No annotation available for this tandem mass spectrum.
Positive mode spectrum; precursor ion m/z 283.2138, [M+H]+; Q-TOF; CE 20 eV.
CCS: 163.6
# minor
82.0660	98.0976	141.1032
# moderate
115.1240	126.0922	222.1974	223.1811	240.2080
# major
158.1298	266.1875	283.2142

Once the [M+H]+ adduct is accounted for, M = 283.2138 - 1.0073 = 282.2065 Da.
The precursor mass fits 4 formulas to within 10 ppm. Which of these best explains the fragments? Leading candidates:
C11H27FN4O3 -0.7 ppm, 0%
C14H26N4O2 +3.4 ppm, 91%
C9H27ClN8 +6.4 ppm, 0%
C9H24F2N8 -9.5 ppm, 4%
m/z 158.1298 is explained by C14H26N4O2 as C7H16N3O+; no subformula of C9H24F2N8 matches it.
Highest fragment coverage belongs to C14H26N4O2, which deviates by +3.4 ppm and has RDBE 4.
Assigned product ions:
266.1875 C14H24N3O2+, loss of ammonia (H3N)
240.2080 C13H26N3O+, loss of isocyanic acid (CHNO)
223.1811 C13H23N2O+, loss of CH4N2O
222.1974 C13H24N3+, loss of CH3NO2
158.1298 C7H16N3O+, loss of C7H11NO
126.0922 C7H12NO+, loss of C7H15N3O
115.1240 C6H15N2+, loss of C8H12N2O2
Substructures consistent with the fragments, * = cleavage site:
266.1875 *C(=O)NCC1CCCCN1C(=O)CC1CCNCC1
240.2080 *NCC1CCCCN1C(=O)CC1CCNCC1
223.1811 *CC1CCCCN1C(=O)CC1CCNCC1
158.1298 *N1CCCCC1CNC(N)=O
The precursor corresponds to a C14H26N4O2 species with structure NC(=O)NCC1CCCCN1C(=O)CC1CCNCC1.
